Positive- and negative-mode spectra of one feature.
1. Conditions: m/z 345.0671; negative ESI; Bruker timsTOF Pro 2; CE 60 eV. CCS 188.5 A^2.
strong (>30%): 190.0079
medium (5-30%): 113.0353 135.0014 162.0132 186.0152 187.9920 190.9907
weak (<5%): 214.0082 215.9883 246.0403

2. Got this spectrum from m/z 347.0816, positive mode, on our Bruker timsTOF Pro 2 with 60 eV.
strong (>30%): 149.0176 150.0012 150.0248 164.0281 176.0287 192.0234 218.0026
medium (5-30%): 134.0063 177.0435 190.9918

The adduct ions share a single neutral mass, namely 346.0744 from 345.0671 as [M-H]-, 346.0743 from 347.0816 as [M+H]+.
formula: C15H14N4O4S
fragments: from the [M-H]- precursor, 190.9907 C8H3N2O2S-, 190.0079 C8H4N3OS-, 187.9920 C8H2N3OS-, 162.0132 C7H4N3S-, 113.0353 C4H5N2O2-
smiles: CCOC(=O)Nc1nc2ccc(NC(=O)c3cc(C)no3)cc2s1
